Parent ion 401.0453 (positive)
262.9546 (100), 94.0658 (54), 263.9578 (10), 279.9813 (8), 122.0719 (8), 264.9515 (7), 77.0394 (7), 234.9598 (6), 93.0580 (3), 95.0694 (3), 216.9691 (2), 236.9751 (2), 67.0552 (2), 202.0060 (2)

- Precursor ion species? [M+H]+
- Formulas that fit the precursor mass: C16H12ClF3N4OS (+1.9 ppm), C12H19ClFN4O2PS2 (+5.2 ppm), C11H13FN2O13 (-5.4 ppm), C12H18Cl2F4N2O2S (-5.5 ppm), C15H14Cl2N4O5 (+9.7 ppm); 265 CHNOPSFCl formulas within 10 ppm
- Top-ranked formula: C16H12ClF3N4OS
- Peak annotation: 279.9813 C10H6ClF3NOS+, 262.9546 C10H3ClF3OS+, 234.9598 C9H3ClF3S+
- Suggested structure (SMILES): O=C(NC1CCc2[nH]nnc2C1)c1sc2cc(C(F)(F)F)ccc2c1Cl
- Name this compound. 3-chloro-N-(4,5,6,7-tetrahydro-1H-1,2,3-benzotriazol-5-yl)-6-(trifluoromethyl)-1-benzothiophene-2-carboxamide
- Instrument: Bruker timsTOF Pro 2
- Energy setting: 40 eV
- Collision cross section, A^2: 194.4
